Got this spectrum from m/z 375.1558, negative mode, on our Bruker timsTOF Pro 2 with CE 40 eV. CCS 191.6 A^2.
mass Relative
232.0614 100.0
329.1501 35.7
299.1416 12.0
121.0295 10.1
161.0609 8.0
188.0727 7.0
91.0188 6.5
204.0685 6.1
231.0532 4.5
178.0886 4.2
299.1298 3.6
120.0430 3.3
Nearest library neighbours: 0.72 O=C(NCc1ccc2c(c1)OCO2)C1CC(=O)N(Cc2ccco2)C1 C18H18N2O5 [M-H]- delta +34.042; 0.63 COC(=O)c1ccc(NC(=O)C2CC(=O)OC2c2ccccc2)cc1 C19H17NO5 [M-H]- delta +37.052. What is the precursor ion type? [M+HCOO]-. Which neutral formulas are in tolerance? C18H22N2O4 (-1.1 ppm), C13H23ClN6O2 (+1.5 ppm), C14H29F2O2PS (-5.4 ppm); 48 CHNOPSFCl formulas within 10 ppm. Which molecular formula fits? C18H22N2O4. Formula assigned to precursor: C19H23N2O6-. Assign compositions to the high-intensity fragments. 329.1501 C18H21N2O4-; 299.1416 C17H19N2O3-; 232.0614 C12H10NO4-. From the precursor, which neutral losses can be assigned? CH2O2 (formic acid from the adduct) to 329.1501. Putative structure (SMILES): O=C(NCc1cccc2c1OCO2)C1CC(=O)N(C2CCCC2)C1.
